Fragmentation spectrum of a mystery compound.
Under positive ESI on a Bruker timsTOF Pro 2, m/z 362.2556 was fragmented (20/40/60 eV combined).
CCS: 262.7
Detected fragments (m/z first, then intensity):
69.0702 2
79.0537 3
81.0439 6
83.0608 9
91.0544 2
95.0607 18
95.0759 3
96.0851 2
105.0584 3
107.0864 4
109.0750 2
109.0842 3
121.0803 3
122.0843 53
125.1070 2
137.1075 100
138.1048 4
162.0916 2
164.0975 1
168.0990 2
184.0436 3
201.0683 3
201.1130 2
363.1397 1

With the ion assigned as [M+H]+, the free molecule has mass 362.2556 - 1.0073 = 361.2483.
14 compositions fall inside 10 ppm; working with C19H31N5O2 (+1.5 ppm; RDBE 7).
Interpreting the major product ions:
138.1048 C7H12N3+, loss of C12H20N2O2
137.1075 C8H13N2+, loss of C11H19N3O2
122.0843 C7H10N2+, loss of C12H22N3O2
95.0607 C5H7N2+, loss of C14H25N3O2
83.0608 C4H7N2+, loss of C15H25N3O2
81.0439 C4H5N2+, loss of C15H27N3O2
Which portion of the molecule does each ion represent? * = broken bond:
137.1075 *Cc1c[nH]nc1C(C)(C)C
122.0843 *c1c[nH]nc1C(C)(C)C
83.0608 *Cc1c[nH]nc1*
81.0439 *Cc1c[nH]nc1*
Name: [(3-tert-butyl-1H-pyrazol-4-yl)methyl][(oxan-4-yl)[3-(propan-2-yl)-1,2,4-oxadiazol-5-yl]methyl]amine; Formula: C19H31N5O2; SMILES: C(NC(c1nc(C(C)C)no1)C1CCOCC1)c1c[nH]nc1C(C)(C)C
